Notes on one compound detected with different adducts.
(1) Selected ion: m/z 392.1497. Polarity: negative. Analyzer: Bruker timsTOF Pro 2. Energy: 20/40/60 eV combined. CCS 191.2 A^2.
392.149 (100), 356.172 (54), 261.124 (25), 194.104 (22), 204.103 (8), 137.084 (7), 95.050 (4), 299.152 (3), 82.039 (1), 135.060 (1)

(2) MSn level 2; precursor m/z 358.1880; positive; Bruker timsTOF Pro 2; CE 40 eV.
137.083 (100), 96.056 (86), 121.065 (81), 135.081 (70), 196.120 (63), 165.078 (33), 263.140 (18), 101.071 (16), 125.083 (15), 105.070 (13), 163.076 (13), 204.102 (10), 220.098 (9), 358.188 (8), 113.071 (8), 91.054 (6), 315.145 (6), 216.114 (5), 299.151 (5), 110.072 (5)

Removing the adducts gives 357.1803 from 392.1497 as [M+Cl]-; 357.1807 from 358.1880 as [M+H]+.
1. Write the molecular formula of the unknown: C18H23N5O3
2. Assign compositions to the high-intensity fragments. from the [M+Cl]- precursor, 356.172 C18H22N5O3-; 261.124 C14H17N2O3-; 204.103 C12H14NO2-; 194.104 C8H12N5O-; 95.050 C6H7O-
3. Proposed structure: CNC(=O)C1Cn2c(C)nnc2CN1C(=O)CCc1cccc(OC)c1
